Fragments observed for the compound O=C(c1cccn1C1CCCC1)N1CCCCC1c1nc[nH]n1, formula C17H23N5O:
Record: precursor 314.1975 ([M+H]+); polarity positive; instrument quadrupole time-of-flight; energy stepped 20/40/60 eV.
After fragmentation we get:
strong (>30%): 94.0296 [C5H4NO+] 162.0921 [C10H12NO+]
medium (5-30%): 179.0936 [C8H11N4O+] 314.1986 [C17H24N5O+]
weak (<5%): 136.0875 [C7H10N3+]
CCS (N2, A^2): 174.1
